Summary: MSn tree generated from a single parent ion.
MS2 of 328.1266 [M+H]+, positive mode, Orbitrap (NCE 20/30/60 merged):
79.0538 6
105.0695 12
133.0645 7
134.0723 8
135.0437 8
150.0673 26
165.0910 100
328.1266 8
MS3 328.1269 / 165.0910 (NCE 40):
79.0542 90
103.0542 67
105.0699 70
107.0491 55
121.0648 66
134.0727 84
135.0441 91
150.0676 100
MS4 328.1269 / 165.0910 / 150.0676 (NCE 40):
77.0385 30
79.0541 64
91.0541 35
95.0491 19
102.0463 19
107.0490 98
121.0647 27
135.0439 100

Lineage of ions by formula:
C15H17F3N3O2+, minus C5H4F3N3 gives C10H13O2+, minus CH3 gives C9H10O2+
{"formula": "C15H16F3N3O2", "smiles": "COc1ccc(CCNc2nccc(C(F)(F)F)n2)cc1OC"}
